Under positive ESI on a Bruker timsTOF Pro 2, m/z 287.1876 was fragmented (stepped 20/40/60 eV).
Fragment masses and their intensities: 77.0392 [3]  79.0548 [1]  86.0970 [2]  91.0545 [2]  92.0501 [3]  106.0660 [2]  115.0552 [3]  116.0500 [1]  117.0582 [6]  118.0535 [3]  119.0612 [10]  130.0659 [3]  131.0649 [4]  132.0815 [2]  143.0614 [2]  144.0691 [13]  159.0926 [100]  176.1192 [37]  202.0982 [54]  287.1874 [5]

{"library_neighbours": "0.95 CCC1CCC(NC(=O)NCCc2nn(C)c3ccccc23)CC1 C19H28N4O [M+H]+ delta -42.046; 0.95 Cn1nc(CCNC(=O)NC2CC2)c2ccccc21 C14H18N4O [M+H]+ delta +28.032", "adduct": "[M+H]+", "formula": "C16H22N4O", "precursor_ion": "C16H23N4O+", "fragments": "202.0982 C11H12N3O+; 176.1192 C10H14N3+; 159.0926 C10H11N2+; 144.0691 C9H8N2+; 119.0612 C7H7N2+", "smiles": "Cn1nc(CCNC(=O)NC2CCCC2)c2ccccc21", "name": "1-cyclopentyl-3-[2-(1-methyl-1H-indazol-3-yl)ethyl]urea"}
